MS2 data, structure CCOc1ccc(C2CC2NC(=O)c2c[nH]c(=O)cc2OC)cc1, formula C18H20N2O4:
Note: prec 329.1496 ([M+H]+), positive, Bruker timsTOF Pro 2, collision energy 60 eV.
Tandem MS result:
152.0343 827
133.0647 510
131.0495 186
124.0396 407
109.0287 194
108.0458 263
107.0494 434
105.0704 999
103.0543 291
92.9974 454
79.0542 270
77.0383 276
Collision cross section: 195.0
